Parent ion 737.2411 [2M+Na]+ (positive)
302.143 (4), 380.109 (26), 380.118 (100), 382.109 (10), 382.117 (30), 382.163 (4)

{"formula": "C16H24ClN3O2S", "instrument": "Bruker timsTOF Pro 2", "collision_energy": "20/40/60 eV combined", "ccs": "266.8"}
